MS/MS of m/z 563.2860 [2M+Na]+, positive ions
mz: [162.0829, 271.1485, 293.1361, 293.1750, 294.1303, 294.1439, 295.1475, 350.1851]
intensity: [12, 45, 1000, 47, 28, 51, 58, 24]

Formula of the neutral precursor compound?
C15H18N4O
Which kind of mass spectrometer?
Bruker timsTOF Pro 2
CE:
40 eV
CCS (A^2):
248.1
